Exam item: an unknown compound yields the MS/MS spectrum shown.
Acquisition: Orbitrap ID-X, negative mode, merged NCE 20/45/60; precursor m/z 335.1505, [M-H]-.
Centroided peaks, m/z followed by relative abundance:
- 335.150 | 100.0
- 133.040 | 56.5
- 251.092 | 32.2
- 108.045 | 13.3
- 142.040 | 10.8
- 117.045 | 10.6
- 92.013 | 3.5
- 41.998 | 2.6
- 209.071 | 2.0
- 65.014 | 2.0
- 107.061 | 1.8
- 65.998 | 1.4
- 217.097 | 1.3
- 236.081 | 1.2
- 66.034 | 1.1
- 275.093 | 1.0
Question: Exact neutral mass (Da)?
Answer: 336.1586
Question: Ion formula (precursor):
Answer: C19H19N4O2-
Question: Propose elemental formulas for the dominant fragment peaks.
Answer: 251.092 C14H11N4O-; 142.040 C8H4N3-; 108.045 C6H6NO-
Question: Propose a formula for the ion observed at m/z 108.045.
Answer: C6H6NO-
Question: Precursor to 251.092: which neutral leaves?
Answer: C5H8O
Question: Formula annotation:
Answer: C19H20N4O2
Question: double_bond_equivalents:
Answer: 12
Question: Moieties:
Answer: phenol; aniline nitrogen; benzene ring; pyrimidine
Question: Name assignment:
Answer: GNF-Pf-2034
Question: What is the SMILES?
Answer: Oc1cccc(Nc2nc(NCC3CCCO3)c3ccccc3n2)c1
